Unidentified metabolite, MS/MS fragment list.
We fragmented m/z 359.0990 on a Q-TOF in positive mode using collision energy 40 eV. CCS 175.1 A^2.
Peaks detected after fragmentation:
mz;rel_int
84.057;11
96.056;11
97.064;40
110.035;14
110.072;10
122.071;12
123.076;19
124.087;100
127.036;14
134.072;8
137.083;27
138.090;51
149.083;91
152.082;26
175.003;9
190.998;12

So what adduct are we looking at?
[M+H]+
Anyone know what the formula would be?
C14H16F2N4O3S
Candidate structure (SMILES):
Cc1n[nH]c(C2OCCC2NS(=O)(=O)c2cc(F)c(C)cc2F)n1
